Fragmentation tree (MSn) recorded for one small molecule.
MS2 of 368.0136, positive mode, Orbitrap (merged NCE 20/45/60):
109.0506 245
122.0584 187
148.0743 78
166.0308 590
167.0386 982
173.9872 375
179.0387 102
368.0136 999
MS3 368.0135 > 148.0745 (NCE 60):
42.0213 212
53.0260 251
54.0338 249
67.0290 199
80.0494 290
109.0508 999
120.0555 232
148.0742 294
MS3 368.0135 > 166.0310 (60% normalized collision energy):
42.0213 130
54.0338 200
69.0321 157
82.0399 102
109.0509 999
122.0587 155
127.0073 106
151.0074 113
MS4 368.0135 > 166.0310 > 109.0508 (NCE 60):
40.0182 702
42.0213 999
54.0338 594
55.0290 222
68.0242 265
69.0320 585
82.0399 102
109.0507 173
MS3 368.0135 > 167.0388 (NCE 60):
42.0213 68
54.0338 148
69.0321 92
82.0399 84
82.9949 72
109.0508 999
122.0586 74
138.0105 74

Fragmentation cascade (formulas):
C14H12Cl2N5OS+ -(C8H5Cl2NO)-> C6H7N4S+
Adduct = [M+H]+
Formula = C14H11Cl2N5OS
Smiles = Cc1cc(SCC(=O)Nc2c(Cl)cccc2Cl)n2cnnc2n1
